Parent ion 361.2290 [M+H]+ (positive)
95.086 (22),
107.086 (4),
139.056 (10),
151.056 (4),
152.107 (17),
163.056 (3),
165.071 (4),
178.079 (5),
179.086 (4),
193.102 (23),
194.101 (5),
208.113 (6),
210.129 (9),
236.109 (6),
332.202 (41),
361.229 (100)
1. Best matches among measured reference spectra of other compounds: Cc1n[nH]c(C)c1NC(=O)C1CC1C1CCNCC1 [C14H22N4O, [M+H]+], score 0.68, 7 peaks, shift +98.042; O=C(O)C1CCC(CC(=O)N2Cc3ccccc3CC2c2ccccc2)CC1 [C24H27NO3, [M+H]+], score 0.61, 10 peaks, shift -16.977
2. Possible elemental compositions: C13H31ClF2N6O (+0.4 ppm), C21H29FN2O2 (+1.2 ppm), C20H34ClFO2 (-3.9 ppm), C19H37O2PS (-9.6 ppm); 29 CHNOPSFCl formulas within 10 ppm
3. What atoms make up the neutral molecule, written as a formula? C21H29FN2O2
4. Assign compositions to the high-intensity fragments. 332.202 C20H27FNO2+, 210.129 C12H17FNO+, 152.107 C9H14NO+, 139.056 C8H8FO+, 95.086 C7H11+
5. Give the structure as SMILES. COc1ccc(C2CCN(C(=O)C3CC4(CCNCC4)C3)C2C)cc1F
6. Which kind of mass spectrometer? Bruker timsTOF Pro 2
7. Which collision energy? stepped 20/40/60 eV
8. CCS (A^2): 206.2
